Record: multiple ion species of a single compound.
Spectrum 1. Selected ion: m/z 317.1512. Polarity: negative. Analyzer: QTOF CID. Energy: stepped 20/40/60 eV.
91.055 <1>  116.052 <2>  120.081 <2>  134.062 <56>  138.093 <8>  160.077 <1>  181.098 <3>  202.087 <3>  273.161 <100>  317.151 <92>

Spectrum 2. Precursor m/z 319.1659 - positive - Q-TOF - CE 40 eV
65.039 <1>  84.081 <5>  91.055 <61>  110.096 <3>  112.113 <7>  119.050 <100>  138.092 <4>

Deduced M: 318.1585 from 317.1512 as [M-H]-; 318.1586 from 319.1659 as [M+H]+.
Neutral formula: C17H22N2O4. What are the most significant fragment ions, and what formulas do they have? from the [M-H]- precursor, 273.161 C16H21N2O2-, 138.093 C8H12NO-, 134.062 C8H8NO-. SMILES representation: Cc1ccccc1C(=O)NC1CCN(C(C(=O)O)C(C)C)C1=O.
